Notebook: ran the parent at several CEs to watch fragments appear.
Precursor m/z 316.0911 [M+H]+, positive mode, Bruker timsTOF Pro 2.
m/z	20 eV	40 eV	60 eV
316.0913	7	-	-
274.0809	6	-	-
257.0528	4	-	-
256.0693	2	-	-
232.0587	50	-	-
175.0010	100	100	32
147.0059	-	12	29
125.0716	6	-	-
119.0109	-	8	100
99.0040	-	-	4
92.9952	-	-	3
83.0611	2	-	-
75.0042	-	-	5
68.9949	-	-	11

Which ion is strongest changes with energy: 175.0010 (C7H2F3O2+) at the low end, 119.0109 (C5H2F3+) at the high end.
{"fragments": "232.0587 C10H9F3NO2+; 175.0010 C7H2F3O2+; 147.0059 C6H2F3O+; 119.0109 C5H2F3+", "formula": "C13H12F3N3O3", "smiles": "CCC(NC(=O)c1cc(F)c(F)c(O)c1F)c1noc(C)n1", "name": "2,4,5-trifluoro-3-hydroxy-N-[1-(5-methyl-1,2,4-oxadiazol-3-yl)propyl]benzamide"}
